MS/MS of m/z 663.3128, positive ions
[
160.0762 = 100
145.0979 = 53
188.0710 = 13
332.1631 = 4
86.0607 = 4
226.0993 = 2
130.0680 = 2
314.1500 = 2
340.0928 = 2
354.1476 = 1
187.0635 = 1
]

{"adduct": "[2M+H]+", "formula": "C17H21N3O4", "groups": "amide, methoxy, benzene ring, indole, morpholine", "smiles": "CNC(=O)C1CN(C(=O)Cc2c[nH]c3cccc(OC)c23)CCO1", "name": "4-[2-(4-methoxy-1H-indol-3-yl)acetyl]-N-methylmorpholine-2-carboxamide", "instrument": "Bruker timsTOF Pro 2", "collision_energy": "60 eV", "ccs": "240.5"}
